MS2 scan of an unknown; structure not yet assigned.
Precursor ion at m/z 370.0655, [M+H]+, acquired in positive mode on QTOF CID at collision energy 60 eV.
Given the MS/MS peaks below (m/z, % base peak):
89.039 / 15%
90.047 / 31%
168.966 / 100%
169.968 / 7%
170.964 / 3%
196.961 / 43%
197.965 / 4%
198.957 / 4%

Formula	C16H20BrNO4
Smiles	Cc1ccc(C(=O)N(CCC(=O)O)C2CCOCC2)cc1Br
Name	3-[1-(3-bromo-4-methylphenyl)-N-(oxan-4-yl)formamido]propanoic acid
